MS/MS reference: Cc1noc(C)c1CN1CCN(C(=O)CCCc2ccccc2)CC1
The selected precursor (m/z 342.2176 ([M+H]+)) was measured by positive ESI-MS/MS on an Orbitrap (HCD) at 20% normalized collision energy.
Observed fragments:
tall (over 30%): 110.060 [C6H8NO+],233.165 [C14H21N2O+]
medium (5 to 30%): 68.049 [C4H6N+],87.091 [C4H11N2+],342.218 [C20H28N3O2+]
